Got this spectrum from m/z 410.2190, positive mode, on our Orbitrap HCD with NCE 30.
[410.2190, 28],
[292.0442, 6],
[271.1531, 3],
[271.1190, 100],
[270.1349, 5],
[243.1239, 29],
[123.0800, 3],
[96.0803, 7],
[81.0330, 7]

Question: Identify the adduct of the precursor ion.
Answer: [M+H]+
Question: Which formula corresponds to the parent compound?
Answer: C22H27N5O3
Question: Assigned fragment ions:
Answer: 123.0800 C8H11O+; 96.0803 C6H10N+; 81.0330 C5H5O+
Question: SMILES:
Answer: Cc1noc(-c2ccc(N3CCCC(C(=O)NC(C)CCc4ccco4)C3)nc2)n1
